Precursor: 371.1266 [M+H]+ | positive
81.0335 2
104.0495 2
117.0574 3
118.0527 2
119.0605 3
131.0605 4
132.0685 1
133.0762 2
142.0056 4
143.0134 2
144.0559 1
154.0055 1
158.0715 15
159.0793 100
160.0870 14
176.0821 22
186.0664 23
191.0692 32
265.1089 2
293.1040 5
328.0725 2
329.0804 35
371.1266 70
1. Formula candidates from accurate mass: C18H27O2PS2 (+0.9 ppm), C19H19ClN4O2 (-0.9 ppm), C12H16ClFN10O (+3.3 ppm), C15H25F2O4PS (+3.8 ppm), C16H19FN2O7 (+4.6 ppm); 56 CHNOPSFCl formulas within 5 ppm
2. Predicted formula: C19H19ClN4O2
3. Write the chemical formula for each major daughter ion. 329.0804 C16H14ClN4O2+; 186.0664 C10H8N3O+; 160.0870 C9H10N3+; 159.0793 C9H9N3+; 158.0715 C9H8N3+
4. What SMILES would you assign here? CCCOc1ccc(NC(=O)c2cncc(-c3cnn(C)c3)c2)cc1Cl
5. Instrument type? Orbitrap ID-X
6. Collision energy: NCE 20/45/60 merged
